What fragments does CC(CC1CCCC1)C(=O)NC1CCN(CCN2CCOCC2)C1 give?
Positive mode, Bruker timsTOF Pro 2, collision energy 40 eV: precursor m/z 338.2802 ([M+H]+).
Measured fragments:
mz 114.092 intens 100 = C6H12NO+
mz 251.212 intens 79 = C15H27N2O+
mz 96.081 intens 29 = C6H10N+
mz 113.108 intens 2 = C6H13N2+
mz 84.081 intens 2 = C5H10N+
mz 111.117 intens 2 = C8H15+
mz 208.170 intens 2 = C13H22NO+
